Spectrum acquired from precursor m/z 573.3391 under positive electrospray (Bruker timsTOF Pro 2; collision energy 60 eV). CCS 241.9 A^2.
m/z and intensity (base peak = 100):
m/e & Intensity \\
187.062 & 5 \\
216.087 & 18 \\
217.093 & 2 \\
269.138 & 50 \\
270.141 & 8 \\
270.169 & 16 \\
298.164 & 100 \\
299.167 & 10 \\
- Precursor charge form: [2M+Na]+
- Deduce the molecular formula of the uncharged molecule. C14H21N5O
- Formula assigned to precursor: C28H42N10NaO2+
- Assigned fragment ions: 298.164 C14H21N5NaO+; 270.169 C13H21N5Na+; 269.138 C13H18N4NaO+; 216.087 C8H11N5NaO+; 187.062 C9H7N4O+
- What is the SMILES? O=C(Nc1cc2n(n1)CCNC2)C1NCC12CCCC2
